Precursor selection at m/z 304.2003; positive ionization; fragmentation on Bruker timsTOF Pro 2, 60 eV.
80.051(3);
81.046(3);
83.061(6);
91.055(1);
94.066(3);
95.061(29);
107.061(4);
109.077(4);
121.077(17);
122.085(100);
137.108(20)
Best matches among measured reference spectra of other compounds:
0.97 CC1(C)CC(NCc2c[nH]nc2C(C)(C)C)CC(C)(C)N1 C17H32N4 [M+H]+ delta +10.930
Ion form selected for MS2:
[M+H]+
Empirical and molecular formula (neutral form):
C15H24F3N3
What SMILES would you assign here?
CC(C)(C)c1n[nH]cc1CNC1CCC(C(F)(F)F)CC1
